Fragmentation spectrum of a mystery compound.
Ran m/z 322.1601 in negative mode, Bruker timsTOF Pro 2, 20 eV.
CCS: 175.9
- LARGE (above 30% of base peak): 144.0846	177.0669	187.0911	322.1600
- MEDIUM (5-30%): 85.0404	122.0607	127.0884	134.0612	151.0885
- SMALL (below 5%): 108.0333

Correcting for [M-H]-, the parent compound comes out at 322.1601 + 1.0073 = 323.1674 Da.
Elemental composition C16H25N3O2S (+1.9 ppm, RDBE 6), picked from 28 formulas within 10 ppm.
Fragment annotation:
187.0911 C8H15N2OS-, loss of C8H9NO
177.0669 C9H9N2O2-, loss of C7H15NS
144.0846 C7H14NS-, loss of C9H10N2O2
134.0612 C8H8NO-, loss of C8H16N2OS
122.0607 C7H8NO-, loss of C9H16N2OS
These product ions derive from C1CN(C(=O)NCc2c(C)cc(C)[nH]c2=O)CC(C(C)C)S1, molecular formula C16H25N3O2S.
